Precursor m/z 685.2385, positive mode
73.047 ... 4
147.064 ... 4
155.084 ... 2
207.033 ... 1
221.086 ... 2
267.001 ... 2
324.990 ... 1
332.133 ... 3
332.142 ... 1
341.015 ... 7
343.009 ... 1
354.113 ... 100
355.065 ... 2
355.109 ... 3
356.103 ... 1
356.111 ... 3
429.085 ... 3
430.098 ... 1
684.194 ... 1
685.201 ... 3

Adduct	[2M+Na]+
Neutral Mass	331.1242
Formula	C18H21NO3S
Smiles	CN(CCc1cccc2ccccc12)C(=O)C1CCS(=O)(=O)C1
Instrument	Bruker timsTOF Pro 2
Collision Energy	20/40/60 eV combined
Ccs	241.8
